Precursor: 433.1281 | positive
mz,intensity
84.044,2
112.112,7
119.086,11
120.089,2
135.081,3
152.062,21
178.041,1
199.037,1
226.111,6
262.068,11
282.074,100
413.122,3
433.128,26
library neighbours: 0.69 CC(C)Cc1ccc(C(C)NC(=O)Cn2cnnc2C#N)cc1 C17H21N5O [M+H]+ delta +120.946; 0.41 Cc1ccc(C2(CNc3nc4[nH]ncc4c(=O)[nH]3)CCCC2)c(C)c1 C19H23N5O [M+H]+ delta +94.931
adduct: [M+H]+
formula: C21H16F4N4O2
instrument: Orbitrap ID-X
collision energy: NCE 20%
